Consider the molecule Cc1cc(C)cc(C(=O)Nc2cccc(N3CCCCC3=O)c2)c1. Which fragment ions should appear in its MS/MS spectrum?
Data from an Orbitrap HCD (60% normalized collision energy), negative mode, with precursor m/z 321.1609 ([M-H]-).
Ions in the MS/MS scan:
strong (>30%): 41.9980 159.0555
medium (5-30%): 133.0400 265.1331 321.1604
